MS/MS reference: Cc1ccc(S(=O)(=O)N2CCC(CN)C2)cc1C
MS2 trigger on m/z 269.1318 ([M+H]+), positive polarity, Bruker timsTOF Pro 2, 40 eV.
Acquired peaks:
mz,intensity,formula
105.0706,999,C8H9+
79.0550,120,
103.0551,109,C8H7+
77.0393,89,C6H5+
169.0327,76,C8H9O2S+
82.0659,72,C5H8N+
133.0770,33,
83.0733,23,C5H9N+
